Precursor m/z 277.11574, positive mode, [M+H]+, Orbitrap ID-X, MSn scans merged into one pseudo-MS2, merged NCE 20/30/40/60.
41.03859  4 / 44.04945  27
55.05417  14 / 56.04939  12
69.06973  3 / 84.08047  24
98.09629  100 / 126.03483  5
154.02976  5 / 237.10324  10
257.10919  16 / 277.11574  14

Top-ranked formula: C12H15F3N2O2. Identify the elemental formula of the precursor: C12H16F3N2O2+. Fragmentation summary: 257.10919 C12H15F2N2O2+, 98.09629 C6H12N+, 84.08047 C5H10N+, 55.05417 C4H7+, 44.04945 C2H6N+. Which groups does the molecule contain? carboxylic acid; secondary amine; piperidine; trifluoromethyl. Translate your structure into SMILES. O=C(O)c1cn(CC2CCCCN2)cc1C(F)(F)F.
